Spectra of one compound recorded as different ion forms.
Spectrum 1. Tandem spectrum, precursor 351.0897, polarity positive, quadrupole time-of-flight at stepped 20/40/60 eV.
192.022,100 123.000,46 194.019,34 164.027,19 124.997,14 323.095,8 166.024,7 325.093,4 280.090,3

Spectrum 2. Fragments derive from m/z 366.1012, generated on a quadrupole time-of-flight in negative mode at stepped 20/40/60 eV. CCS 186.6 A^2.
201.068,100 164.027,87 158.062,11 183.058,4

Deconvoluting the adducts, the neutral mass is 367.1090 from 351.0897 as [M+H-NH3]+, 367.1085 from 366.1012 as [M-H]-.
{"formula": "C20H18ClN3O2", "fragments": "from the [M+H-NH3]+ precursor, 323.095 C19H16ClN2O+; 192.022 C10H7ClNO+; 164.027 C9H7ClN+", "smiles": "Cn1c(C(=O)N2Cc3ccccc3CC2C(N)=O)c(Cl)c2ccccc21", "name": "(3S)-2-(3-chloro-1-methyl-1H-indole-2-carbonyl)-1,2,3,4-tetrahydroisoquinoline-3-carboxamide"}
